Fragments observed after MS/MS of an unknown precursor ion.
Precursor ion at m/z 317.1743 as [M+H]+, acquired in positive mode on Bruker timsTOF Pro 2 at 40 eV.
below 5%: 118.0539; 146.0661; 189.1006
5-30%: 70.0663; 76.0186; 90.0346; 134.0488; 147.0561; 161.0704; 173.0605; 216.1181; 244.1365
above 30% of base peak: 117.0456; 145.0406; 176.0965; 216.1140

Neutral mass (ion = [M+H]+): 317.1743 - 1.0073 = 316.1670 Da.
Entry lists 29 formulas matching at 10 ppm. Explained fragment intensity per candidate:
C10H18F2N10 -4.3 ppm, 94%
C12H21F5N4 -5.1 ppm, 46%
C15H20N6O2 +7.1 ppm, 99%
C17H21FN4O -9.2 ppm, 98%
C10H21ClN10 +9.8 ppm, 50%
Tie-break: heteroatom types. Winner C15H20N6O2 (+7.1 ppm, RDBE 9); runner-up C17H21FN4O needs more element kinds.
Product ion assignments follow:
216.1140 C12H14N3O+, loss of C3H7N3O
118.0539 C7H6N2+, loss of C8H15N4O2
117.0456 C7H5N2+, loss of C8H16N4O2
90.0346 C6H4N+, loss of C9H17N5O2
76.0186 C5H2N+, loss of C10H19N5O2
70.0663 C4H8N+, loss of C11H13N5O2
Fragment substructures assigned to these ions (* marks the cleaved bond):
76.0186 *c1cncc(*)c1
70.0663 *NC(*)C(C)C
Everything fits CCNC(=O)C(NC(=O)c1cncc(-n2ccnn2)c1)C(C)C, a C15H20N6O2 molecule.
